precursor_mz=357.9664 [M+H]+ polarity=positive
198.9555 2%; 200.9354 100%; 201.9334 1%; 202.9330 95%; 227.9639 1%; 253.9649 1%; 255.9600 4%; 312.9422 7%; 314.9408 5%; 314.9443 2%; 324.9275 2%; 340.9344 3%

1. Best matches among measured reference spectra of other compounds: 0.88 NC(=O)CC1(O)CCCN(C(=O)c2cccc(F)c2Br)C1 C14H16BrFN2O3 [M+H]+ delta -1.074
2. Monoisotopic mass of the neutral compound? 356.9583
3. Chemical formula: C12H9BrFN3O2S
4. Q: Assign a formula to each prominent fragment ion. 312.9422 C11H7BrFN2OS+; 200.9354 C7H3BrFO+
5. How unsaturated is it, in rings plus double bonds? 9
6. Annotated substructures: amide, benzene ring, thiazole, aryl fluoride, aryl bromide
7. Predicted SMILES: c1sc(NC(=O)c2cc(Br)ccc2F)nc1CC(N)=O
8. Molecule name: 5-bromo-N-[4-(carbamoylmethyl)-1,3-thiazol-2-yl]-2-fluorobenzamide
9. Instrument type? Bruker timsTOF Pro 2
10. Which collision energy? 40 eV
11. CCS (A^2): 169.7
